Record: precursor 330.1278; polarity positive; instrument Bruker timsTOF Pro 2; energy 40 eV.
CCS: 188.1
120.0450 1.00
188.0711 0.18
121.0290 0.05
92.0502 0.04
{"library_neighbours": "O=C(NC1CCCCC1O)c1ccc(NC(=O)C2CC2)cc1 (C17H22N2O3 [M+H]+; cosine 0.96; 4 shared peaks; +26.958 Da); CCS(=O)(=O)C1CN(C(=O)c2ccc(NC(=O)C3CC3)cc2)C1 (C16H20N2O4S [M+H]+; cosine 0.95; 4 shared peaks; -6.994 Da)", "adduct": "[M+H]+", "candidate_formulas": "C17H19N3O2S (+2.2 ppm), C10H20FN3O8 (-8.9 ppm), C14H20F5NS (-9.5 ppm); 54 CHNOPSFCl formulas within 10 ppm", "formula": "C17H19N3O2S", "precursor_ion": "C17H20N3O2S+", "fragments": "188.0711 C11H10NO2+; 120.0450 C7H6NO+; 92.0502 C6H6N+", "smiles": "CC(C)c1cnc(NC(=O)c2ccc(NC(=O)C3CC3)cc2)s1"}
